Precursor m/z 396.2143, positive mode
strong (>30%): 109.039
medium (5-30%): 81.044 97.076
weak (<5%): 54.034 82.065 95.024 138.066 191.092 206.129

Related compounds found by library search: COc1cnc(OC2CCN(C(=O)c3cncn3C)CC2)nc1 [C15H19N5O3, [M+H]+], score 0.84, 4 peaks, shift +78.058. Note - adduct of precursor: [M+H]+. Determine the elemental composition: C20H25N7O2. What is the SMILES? Cc1cc(C)n(-c2cc(OCC3CCN(C(=O)c4cncn4C)CC3)ncn2)n1. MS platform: Orbitrap ID-X. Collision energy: NCE 60.
